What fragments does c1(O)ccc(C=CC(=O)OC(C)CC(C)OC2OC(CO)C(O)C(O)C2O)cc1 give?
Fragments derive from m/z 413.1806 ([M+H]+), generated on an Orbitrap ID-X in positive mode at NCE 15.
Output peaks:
> 30 %: 147.044 [C9H7O2+]
5–30 %: 251.128 [C14H19O4+]
≤ 5 %: 165.055 [C9H9O3+], 309.098
